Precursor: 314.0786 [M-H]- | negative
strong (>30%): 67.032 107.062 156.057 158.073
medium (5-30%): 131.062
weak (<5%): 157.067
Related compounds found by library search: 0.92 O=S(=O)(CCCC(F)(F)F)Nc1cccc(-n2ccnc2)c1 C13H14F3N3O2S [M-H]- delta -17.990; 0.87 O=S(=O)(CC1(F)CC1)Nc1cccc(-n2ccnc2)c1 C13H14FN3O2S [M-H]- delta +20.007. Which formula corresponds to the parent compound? C13H15F2N3O2S. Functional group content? aniline nitrogen, sulfonamide, benzene ring, imidazole. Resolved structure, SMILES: C(CS(=O)(=O)Nc1cccc(-n2ccnc2)c1)C(C)(F)F. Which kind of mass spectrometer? Bruker timsTOF Pro 2. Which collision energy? 60 eV. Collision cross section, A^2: 169.5.
